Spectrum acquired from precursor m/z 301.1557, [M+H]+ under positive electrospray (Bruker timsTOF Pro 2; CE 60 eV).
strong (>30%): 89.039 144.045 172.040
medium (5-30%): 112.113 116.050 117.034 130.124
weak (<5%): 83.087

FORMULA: C17H20N2O3
SMILES: CC1CCN(C(=O)c2c[nH]c(=O)c3ccccc23)CC1CO
